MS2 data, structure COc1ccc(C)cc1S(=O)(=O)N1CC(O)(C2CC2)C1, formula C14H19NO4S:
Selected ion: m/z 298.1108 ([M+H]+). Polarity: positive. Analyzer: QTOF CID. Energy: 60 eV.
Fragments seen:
#ProductMz	I(rel)
65.0386	15
77.0386	41
78.0462	9
79.0529	5
91.0544	100
94.0651	11
105.0340	11
106.0414	5
109.0647	2
111.0268	2
Ion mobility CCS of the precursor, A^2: 164.5
